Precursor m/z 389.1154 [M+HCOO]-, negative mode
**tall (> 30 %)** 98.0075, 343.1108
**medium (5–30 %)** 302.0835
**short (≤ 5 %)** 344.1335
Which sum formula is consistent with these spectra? C16H19F3N2OS. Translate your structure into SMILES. Cc1nscc1C(=O)NC12CC3CC(C1)CC(C(F)(F)F)(C3)C2. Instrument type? Bruker timsTOF Pro 2. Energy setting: 40 eV. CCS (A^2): 186.2.
